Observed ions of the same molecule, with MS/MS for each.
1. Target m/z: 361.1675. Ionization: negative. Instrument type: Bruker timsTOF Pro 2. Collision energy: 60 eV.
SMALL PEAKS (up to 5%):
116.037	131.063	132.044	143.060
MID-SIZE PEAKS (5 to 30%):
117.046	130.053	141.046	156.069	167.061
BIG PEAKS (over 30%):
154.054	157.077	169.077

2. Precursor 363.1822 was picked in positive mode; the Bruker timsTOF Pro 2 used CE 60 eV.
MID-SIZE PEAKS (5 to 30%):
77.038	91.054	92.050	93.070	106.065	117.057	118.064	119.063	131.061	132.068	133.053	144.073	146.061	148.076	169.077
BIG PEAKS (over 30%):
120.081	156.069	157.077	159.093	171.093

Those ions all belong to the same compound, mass 362.1748 from 361.1675 as [M-H]-; 362.1749 from 363.1822 as [M+H]+.
- What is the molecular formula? C21H22N4O2
- Which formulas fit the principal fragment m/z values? from the [M+H]+ precursor, 171.093 C11H11N2+; 159.093 C10H11N2+; 157.077 C10H9N2+; 156.069 C10H8N2+; 120.081 C8H10N+
- Tentative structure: C1CC1c1nc2ccccc2n1CC(=O)Nc1cccc(C(=O)NC)c1C
